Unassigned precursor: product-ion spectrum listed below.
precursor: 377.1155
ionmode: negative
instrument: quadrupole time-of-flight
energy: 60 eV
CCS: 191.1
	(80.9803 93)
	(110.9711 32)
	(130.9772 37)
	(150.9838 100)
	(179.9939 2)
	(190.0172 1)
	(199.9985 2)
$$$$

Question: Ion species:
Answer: [M-H]-
Question: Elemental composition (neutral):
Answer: C16H21F3N2O3S
Question: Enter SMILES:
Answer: C1COCCN1C(=O)C(CC(C)C)NC(=O)c1cscc1C(F)(F)F
